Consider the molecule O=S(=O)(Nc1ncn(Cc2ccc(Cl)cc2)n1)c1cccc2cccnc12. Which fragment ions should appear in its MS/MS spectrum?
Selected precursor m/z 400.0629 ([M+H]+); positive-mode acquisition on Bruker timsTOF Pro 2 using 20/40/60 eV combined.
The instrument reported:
# m/e	Intensity
77.039	25
89.039	71
99.000	28
101.039	69
125.015	1000
128.050	818
192.012	209
400.064	793
